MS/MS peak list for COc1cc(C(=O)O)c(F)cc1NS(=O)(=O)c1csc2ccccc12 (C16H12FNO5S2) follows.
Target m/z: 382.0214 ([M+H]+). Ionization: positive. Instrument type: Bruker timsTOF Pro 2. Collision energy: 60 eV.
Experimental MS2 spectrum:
89.039 844
97.032 129
98.040 193
112.057 200 C6H7FN+
121.011 786
125.027 259
126.035 399 C6H5FNO+
133.011 645 C8H5S+
138.036 152 C7H5FNO+
140.051 166 C7H7FNO+
142.030 724 C6H5FNO2+
149.006 787
153.023 154
166.030 290 C8H5FNO2+
168.046 152 C8H7FNO2+
170.026 999 C7H5FNO3+
